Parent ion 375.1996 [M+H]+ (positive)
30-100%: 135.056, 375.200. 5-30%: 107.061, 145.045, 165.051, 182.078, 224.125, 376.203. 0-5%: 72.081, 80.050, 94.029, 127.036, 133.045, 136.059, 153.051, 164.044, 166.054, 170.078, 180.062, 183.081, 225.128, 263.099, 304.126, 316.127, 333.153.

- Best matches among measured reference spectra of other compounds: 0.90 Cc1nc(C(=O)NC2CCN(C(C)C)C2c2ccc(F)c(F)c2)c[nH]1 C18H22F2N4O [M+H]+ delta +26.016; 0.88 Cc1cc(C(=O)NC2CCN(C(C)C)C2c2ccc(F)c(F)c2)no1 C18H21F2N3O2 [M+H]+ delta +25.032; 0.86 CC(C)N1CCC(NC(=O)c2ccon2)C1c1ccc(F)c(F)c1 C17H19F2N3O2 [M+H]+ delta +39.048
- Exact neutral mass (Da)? 374.1918
- What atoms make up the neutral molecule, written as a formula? C20H24F2N4O
- What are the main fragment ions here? 224.125 C13H16F2N+, 182.078 C10H10F2N+, 135.056 C7H7N2O+
- Elucidated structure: Cc1ncc(C(=O)NC2CCN(C(C)C)C2c2ccc(F)c(F)c2)c(C)n1
- Which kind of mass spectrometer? Bruker timsTOF Pro 2
- Which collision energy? stepped 20/40/60 eV
- Collision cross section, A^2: 195.1
